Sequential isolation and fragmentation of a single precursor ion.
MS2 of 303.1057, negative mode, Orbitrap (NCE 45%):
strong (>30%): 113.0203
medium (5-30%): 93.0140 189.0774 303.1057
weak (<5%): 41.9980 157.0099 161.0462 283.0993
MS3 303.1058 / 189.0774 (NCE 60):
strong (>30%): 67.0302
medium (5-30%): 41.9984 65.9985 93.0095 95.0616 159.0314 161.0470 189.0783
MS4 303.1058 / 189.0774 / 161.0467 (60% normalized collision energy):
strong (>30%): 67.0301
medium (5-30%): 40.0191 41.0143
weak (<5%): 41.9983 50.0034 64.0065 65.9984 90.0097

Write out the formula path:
C15H13F2N4O-, minus C6H4F2 gives C9H9N4O-, minus C2H4 gives C7H5N4O-
adduct	[M-H]-
formula	C15H14F2N4O
smiles	O=C(Nc1cnc(N2CCCC2)nc1)c1cc(F)cc(F)c1
name	3,5-DIFLUORO-N-[2-(PYRROLIDIN-1-YL)PYRIMIDIN-5-YL]BENZAMIDE
